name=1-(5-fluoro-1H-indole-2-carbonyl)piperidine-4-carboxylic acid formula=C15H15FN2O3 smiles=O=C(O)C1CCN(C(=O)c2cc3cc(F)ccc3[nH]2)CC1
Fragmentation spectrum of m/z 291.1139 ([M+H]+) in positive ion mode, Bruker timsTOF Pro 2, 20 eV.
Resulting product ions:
n;m/z;RA;Annotation
1;130.087;1.000;C6H12NO2+
2;162.036;0.628;C9H5FNO+
3;156.066;0.376;C7H10NO3+
4;291.115;0.336;C15H16FN2O3+
5;112.076;0.292;C6H10NO+
6;128.071;0.121;C6H10NO2+
7;84.081;0.053;C5H10N+
8;110.059;0.042;C6H8NO+
